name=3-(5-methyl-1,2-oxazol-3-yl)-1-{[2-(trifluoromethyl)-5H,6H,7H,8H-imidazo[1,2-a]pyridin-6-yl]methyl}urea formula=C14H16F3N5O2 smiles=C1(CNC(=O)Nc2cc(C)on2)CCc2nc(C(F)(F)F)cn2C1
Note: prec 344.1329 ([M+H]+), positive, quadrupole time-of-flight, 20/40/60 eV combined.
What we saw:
dominant [>30%]:
246.086	344.134
intermediate [5-30%]:
183.073	220.107	226.079
minor [<5%]:
149.033	168.050	189.064	203.080	284.115	304.121	324.127
